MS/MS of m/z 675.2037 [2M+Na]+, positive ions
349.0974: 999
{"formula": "C15H16F2N2O4", "rdbe": "8", "instrument": "Bruker timsTOF Pro 2", "collision_energy": "stepped 20/40/60 eV", "ccs": "230.9"}
